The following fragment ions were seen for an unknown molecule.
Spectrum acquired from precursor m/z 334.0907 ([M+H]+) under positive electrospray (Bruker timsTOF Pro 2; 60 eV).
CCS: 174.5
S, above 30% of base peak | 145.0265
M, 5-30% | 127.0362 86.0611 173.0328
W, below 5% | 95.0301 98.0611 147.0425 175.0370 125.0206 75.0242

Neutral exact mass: 333.0824
Give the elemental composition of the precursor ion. C14H15F3NO5+
Product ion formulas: 173.0328 C6H7NO5+; 147.0425 C7H6F3+; 145.0265 C7H4F3+; 98.0611 C5H8NO+; 86.0611 C4H8NO+
m/z 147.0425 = C7H6F3+
Product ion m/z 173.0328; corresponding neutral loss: C8H8F3
Formula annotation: C14H14F3NO5
Ring/double-bond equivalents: 7
Anyone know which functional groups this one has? carboxylic acid, amide, benzene ring, morpholine, trifluoromethyl
Assigned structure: O=C(O)C1CN(C(=O)COc2ccc(C(F)(F)F)cc2)CCO1
